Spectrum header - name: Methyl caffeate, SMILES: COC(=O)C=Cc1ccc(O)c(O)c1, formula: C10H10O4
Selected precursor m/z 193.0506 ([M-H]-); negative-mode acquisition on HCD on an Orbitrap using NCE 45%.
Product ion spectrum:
above 30% of base peak: m/z 134.036 133.029 161.023
5-30%: m/z 193.050 137.024 139.039
below 5%: m/z 106.042
